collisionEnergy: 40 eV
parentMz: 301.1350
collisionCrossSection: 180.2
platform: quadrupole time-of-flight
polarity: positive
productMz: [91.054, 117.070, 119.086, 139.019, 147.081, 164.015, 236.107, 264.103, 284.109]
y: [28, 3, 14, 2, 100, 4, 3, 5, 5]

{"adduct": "[M+H]+", "formula": "C17H17FN2O2", "smiles": "CCCc1ccc(C(=O)Nc2cc(C(N)=O)ccc2F)cc1"}
